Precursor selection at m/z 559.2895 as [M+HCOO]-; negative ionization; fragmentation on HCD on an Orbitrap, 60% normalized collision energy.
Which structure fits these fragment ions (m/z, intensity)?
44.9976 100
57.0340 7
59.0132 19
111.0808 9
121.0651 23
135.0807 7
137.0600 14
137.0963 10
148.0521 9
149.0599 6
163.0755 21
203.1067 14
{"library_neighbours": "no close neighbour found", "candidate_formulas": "C25H51ClO4S2 (-0.8 ppm), C25H42F4O6 (-0.9 ppm), C28H44F2O4S (-3.0 ppm), C30H42O7 (-3.4 ppm), C28H45Cl2FN2O (+3.9 ppm); 86 CHNOPSFCl formulas within 5 ppm", "formula": "C30H42O7", "fragments": "203.1067 C13H15O2-, 163.0755 C10H11O2-, 148.0521 C9H8O2-, 137.0963 C9H13O-, 137.0600 C8H9O2-, 135.0807 C9H11O-, 121.0651 C8H9O-, 111.0808 C7H11O-", "class": "Lipids and lipid-like molecules > Steroids and steroid derivatives", "np_class": "Terpenoids > Triterpenoids > Cucurbitane triterpenoids", "smiles": "CC(C)(O)C=CC(=O)C(C)(O)C1C(O)CC2(C)C3CC=C4C(C=C(O)C(=O)C4(C)C)C3(C)C(=O)CC12C", "name": "Cucurbitacin I", "main_family": "Cucurbitaceae"}
